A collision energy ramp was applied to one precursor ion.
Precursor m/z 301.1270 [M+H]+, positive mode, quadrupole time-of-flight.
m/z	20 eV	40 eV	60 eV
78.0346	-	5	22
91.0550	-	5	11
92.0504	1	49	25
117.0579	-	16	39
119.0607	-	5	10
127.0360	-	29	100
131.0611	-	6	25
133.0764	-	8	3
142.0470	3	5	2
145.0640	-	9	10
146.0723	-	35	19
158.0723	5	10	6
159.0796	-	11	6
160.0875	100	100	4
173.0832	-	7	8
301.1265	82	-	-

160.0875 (C9H10N3+) is most intense at low collision energy but is overtaken by 127.0360 (C7H5F2+) at high collision energy.
- Product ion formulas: 160.0875 C9H10N3+; 159.0796 C9H9N3+; 158.0723 C9H8N3+; 146.0723 C8H8N3+; 127.0360 C7H5F2+; 92.0504 C6H6N+; 91.0550 C7H7+; 78.0346 C5H4N+
- What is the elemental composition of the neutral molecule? C16H14F2N4
- Predicted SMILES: Fc1cccc(F)c1CNCc1ccc(-n2cccn2)nc1
